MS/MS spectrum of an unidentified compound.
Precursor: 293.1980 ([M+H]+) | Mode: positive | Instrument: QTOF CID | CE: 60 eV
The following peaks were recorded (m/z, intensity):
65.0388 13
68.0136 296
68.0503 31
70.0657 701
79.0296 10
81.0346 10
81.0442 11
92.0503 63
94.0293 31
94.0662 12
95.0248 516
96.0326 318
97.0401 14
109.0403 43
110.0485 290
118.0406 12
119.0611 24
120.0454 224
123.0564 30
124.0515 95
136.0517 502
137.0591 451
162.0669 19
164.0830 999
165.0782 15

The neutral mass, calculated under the [M+H]+ assumption, is 293.1980 - 1.0073 = 292.1907 Da.
Filtering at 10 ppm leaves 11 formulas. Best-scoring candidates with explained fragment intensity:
C15H24N4O2 +2.7 ppm, 100%
C10H25ClN8 +5.7 ppm, 80%
C8H21FN10O +8.0 ppm, 45%
Anyone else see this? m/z 81.0346 fits C5H5O+ from C15H24N4O2 but nothing from C10H25ClN8.
Top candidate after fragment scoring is C15H24N4O2 at +2.7 ppm with RDBE 6.
Fragment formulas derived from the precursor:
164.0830 C8H10N3O+, loss of C7H15NO
136.0517 C6H6N3O+, loss of C9H19NO
96.0326 C4H4N2O+, loss of C11H21N2O
95.0248 C4H3N2O+, loss of C11H22N2O
70.0657 C4H8N+, loss of C11H17N3O2; pyrrolinium (proline/pyrrolidine immonium)
Proposed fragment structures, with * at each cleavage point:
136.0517 *N(*)c1cc(OCC)ncn1
96.0326 *Oc1cc(*)ncn1
95.0248 *Oc1cc(*)ncn1
70.0657 *N(CC)CC
We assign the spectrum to 1-(6-ethoxypyrimidin-4-yl)-N,N-diethylpyrrolidine-2-carboxamide, formula C15H24N4O2, SMILES CCOc1cc(N2CCCC2C(=O)N(CC)CC)ncn1.
